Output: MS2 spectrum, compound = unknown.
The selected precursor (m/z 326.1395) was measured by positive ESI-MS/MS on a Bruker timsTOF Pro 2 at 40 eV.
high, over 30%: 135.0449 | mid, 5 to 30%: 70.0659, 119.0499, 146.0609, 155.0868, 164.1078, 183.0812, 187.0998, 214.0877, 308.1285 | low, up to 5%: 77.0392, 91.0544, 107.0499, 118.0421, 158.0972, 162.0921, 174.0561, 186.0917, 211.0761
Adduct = [M+H]+
Neutral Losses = H2O (water) to 308.1285
Formula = C19H19NO4
Smiles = O=C(O)c1cccc(CC(=O)N2CCC(Oc3ccccc3)C2)c1
